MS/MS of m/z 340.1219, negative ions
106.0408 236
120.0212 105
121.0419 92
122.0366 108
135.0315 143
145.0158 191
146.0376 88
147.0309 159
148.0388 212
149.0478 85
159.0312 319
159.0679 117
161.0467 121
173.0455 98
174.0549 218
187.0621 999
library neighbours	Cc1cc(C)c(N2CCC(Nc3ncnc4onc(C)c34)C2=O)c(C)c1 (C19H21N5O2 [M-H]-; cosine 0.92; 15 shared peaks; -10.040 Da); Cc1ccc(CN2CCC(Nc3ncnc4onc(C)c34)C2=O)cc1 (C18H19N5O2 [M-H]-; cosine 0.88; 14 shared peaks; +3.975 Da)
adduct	[M-H]-
formula	C17H16FN5O2
fragments	187.0621 C9H7N4O-; 159.0312 C7H3N4O-; 106.0408 C5H4N3-
groups	lactam, benzene ring, pyrimidine, aryl fluoride
smiles	Cc1noc2ncnc(NC3CCN(Cc4ccc(F)cc4)C3=O)c12
instrument	Bruker timsTOF Pro 2
collision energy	60 eV
ccs	189.5
